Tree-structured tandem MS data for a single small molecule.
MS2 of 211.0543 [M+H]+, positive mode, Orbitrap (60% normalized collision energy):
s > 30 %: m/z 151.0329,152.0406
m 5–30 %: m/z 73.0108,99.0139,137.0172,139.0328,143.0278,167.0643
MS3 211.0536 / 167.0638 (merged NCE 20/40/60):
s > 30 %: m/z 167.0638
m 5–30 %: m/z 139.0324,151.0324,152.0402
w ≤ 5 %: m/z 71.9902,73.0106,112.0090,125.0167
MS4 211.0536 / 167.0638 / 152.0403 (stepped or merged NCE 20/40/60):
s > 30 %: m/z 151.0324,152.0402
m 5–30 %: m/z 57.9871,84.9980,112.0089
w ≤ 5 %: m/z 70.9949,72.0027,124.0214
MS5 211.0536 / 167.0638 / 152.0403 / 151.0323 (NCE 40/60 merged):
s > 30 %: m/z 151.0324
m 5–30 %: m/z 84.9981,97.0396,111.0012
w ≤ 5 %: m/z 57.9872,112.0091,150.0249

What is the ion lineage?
C9H11N2O2S+, minus CO2 gives C8H11N2S+, minus CH3 gives C7H8N2S+, minus H gives C7H7N2S+
formula: C9H10N2O2S
smiles: CCc1nc2sc(C)cn2c1C(=O)O
